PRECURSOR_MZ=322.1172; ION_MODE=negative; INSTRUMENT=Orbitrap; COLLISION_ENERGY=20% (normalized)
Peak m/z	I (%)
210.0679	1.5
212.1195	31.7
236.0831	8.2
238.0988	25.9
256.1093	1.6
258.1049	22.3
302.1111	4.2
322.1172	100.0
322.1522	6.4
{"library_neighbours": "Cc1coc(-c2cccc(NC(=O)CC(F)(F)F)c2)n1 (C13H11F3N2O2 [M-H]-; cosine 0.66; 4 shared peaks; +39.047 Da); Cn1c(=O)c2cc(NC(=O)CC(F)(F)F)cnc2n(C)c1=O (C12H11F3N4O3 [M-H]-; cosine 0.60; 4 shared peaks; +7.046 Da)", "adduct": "[M-H]-", "neutral_mass": "323.1245", "formula": "C16H16F3N3O", "fragments": "302.1111 C16H14F2N3O-; 258.1049 C14H13FN3O-; 238.0988 C14H12N3O-; 212.1195 C13H14N3-", "smiles": "O=C(CC(F)(F)F)Nc1cccc(-c2cn3c(n2)CCCC3)c1"}
